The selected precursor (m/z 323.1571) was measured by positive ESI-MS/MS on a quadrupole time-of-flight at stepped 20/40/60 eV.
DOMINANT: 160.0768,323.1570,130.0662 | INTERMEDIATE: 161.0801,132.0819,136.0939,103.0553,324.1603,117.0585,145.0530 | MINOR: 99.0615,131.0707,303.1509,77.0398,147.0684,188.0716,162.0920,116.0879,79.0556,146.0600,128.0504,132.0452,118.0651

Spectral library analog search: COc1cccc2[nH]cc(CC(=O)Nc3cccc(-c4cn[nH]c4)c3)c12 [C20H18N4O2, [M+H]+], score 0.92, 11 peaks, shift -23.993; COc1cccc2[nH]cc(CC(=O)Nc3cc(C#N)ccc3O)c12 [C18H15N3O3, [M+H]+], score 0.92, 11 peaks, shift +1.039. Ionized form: [M+H]+. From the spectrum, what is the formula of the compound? C17H20F2N2O2. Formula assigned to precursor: C17H21F2N2O2+. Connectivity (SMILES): COc1cccc2[nH]cc(CC(=O)NC3CCC(F)(F)CC3)c12.
